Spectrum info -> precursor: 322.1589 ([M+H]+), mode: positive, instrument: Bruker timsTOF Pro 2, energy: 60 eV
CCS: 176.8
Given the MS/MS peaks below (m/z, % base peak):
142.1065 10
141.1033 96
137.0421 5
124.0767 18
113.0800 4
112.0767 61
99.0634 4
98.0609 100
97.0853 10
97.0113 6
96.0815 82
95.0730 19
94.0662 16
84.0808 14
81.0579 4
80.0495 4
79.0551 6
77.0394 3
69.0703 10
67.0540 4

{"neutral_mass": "321.1511", "precursor_ion": "C16H24N3O2S+", "fragments": "141.1033 C7H13N2O+; 98.0609 C5H8NO+; 96.0815 C6H10N+", "diagnostic_ions": "84.0808 = tetrahydropyridinium (piperidine type)", "formula": "C16H23N3O2S", "rdbe": "7", "groups": "amide; tertiary amine; piperidine; pyrrolidine; thiophene", "smiles": "C1CN(CC(=O)N2CCCC2c2ccsc2)CCC1C(N)=O", "name": "1-{2-oxo-2-[2-(thiophen-3-yl)pyrrolidin-1-yl]ethyl}piperidine-4-carboxamide"}
